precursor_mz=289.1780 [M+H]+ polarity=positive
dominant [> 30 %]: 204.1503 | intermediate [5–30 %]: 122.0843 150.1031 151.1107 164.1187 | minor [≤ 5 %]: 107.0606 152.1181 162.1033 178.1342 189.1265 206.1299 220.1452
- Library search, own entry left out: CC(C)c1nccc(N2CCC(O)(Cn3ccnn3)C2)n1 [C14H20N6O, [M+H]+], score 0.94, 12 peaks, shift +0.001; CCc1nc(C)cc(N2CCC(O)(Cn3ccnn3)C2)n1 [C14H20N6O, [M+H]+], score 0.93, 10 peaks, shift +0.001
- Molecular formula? C14H20N6O
- What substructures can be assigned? alcohol; pyrrolidine; pyrimidine
- Compound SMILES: CCc1cc(N2CCC(O)(Cn3ccnn3)C2)nc(C)n1
- MS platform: Bruker timsTOF Pro 2
- Which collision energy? 40 eV
- Collision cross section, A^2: 169.3
